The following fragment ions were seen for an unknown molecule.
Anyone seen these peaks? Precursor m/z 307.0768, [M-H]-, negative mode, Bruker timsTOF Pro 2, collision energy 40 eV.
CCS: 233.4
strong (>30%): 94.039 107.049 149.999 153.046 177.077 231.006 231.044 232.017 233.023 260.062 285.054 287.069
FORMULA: C14H14ClFN4O
NAME: 1-(5-chloro-2-fluorobenzoyl)-2-(1H-1,2,4-triazol-3-yl)piperidine
SMILES: O=C(c1cc(Cl)ccc1F)N1CCCCC1c1nc[nH]n1
